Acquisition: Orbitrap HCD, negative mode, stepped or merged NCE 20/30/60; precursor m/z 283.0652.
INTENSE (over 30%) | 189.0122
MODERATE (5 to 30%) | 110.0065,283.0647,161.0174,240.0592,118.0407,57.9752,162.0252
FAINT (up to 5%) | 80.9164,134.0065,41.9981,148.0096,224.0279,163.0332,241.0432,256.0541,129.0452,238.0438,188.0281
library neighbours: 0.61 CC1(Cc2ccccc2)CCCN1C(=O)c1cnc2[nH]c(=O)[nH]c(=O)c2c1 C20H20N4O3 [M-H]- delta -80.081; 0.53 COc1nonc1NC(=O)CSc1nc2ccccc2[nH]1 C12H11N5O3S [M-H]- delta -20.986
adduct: [M-H]-
neutral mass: 284.0732
formula: C14H12N4OS
fragments: 240.0592 C13H10N3S-; 189.0122 C9H5N2OS-; 162.0252 C8H6N2S-; 161.0174 C8H5N2S-; 110.0065 C5H4NS-
class: Diazanaphthalenes / Benzodiazines
groups: benzene ring, pyridine, pyrimidine
smiles: Cc1ccc2[nH]c(N)nc(=O)c2c1Sc1ccncc1
name: Nolatrexed
